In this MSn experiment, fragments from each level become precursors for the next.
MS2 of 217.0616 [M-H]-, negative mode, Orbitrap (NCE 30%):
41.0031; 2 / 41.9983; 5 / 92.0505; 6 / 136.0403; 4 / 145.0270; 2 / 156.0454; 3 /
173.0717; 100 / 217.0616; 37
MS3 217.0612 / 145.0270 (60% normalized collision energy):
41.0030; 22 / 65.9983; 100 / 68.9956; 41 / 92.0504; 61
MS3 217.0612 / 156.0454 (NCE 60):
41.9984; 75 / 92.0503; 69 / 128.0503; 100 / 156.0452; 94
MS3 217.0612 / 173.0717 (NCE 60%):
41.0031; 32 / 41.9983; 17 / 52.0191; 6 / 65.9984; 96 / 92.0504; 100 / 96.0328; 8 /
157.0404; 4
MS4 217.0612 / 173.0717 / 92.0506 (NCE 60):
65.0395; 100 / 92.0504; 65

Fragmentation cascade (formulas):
C11H9N2O3-, minus CH3NO2 gives C10H6NO-
C11H9N2O3-, minus CO2 gives C10H9N2O-, minus C4H3NO gives C6H6N-
formula	C11H10N2O3
smiles	CC1=NN(c2ccc(C(=O)O)cc2)C(=O)C1
name	4-(3-Methyl-5-oxo-4,5-dihydro-1H-pyrazol-1-yl)benzoic acid
